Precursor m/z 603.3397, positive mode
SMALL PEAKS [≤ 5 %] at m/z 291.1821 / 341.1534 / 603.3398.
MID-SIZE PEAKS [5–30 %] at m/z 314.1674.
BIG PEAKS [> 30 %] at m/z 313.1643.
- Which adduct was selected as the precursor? [2M+Na]+
- Exact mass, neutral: 290.1743
- Which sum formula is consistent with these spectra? C15H22N4O2
- What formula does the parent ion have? C30H44N8NaO4+
- Identify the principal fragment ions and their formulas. 313.1643 C15H22N4NaO2+
- MS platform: Bruker timsTOF Pro 2
- Energy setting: 20/40/60 eV combined
- CCS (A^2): 240.7
